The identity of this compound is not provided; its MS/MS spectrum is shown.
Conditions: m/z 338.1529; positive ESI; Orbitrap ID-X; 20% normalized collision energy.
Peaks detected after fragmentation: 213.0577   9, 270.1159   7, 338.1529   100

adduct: [M+H]+
formula: C16H23N3O3S
groups: sulfonamide, benzene ring, imidazole
smiles: CCOc1ccc(S(=O)(=O)NCCCn2ccnc2)c(C)c1C
